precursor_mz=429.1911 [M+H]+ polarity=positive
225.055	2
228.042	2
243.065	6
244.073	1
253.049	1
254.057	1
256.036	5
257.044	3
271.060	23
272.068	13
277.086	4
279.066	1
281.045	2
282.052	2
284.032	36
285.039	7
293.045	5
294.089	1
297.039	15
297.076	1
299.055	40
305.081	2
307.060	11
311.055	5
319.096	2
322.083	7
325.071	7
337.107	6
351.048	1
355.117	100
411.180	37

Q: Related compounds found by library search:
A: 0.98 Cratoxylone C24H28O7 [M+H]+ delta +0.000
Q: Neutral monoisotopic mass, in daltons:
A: 428.1835
Q: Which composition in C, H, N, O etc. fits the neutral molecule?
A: C24H28O7
Q: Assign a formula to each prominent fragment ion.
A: 411.180 C24H27O6+; 355.117 C20H19O6+; 299.055 C16H11O6+
Q: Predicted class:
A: Benzopyrans / 1-benzopyrans
Q: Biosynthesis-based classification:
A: Shikimates and Phenylpropanoids > Xanthones > Plant xanthones
Q: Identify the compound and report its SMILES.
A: COc1c(O)cc2oc3cc(O)c(CC=C(C)C)c(O)c3c(=O)c2c1CCC(C)(C)O
Q: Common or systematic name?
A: Garcinone d
Q: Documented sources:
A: Garcinia mangostana, Garcinia morella, Garcinia dulcis, among others
Q: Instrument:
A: Orbitrap ID-X, MSn scans merged into one pseudo-MS2
Q: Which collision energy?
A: stepped or merged NCE 15/20/40/60
